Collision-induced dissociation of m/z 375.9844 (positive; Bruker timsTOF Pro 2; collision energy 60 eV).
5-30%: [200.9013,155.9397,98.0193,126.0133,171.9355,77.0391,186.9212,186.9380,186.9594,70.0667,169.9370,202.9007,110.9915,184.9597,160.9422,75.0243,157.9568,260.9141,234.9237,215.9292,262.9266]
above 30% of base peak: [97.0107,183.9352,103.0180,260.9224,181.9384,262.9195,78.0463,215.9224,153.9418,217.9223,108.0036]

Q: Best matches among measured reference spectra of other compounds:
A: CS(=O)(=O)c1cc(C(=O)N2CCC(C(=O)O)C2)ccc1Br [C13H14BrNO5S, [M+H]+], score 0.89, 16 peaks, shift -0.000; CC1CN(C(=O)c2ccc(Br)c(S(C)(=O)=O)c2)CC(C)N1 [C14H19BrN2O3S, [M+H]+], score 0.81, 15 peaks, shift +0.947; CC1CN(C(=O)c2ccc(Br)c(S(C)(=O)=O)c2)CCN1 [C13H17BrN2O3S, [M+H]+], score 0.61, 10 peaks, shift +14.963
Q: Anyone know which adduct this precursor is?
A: [M+H]+
Q: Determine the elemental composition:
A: C13H14BrNO5S
Q: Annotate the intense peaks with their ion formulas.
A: 260.9224 C8H6BrO3S+; 215.9224 C7H5BrOS+; 200.9013 C6H2BrOS+; 186.9212 C6H4BrS+; 153.9418 C6H3Br+; 126.0133 C6H6OS+; 108.0036 C6H4S+; 77.0391 C6H5+
Q: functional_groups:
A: carboxylic acid, amide, sulfone, benzene ring, pyrrolidine, aryl bromide
Q: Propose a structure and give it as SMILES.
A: CS(=O)(=O)c1cc(C(=O)N2CCCC2C(=O)O)ccc1Br
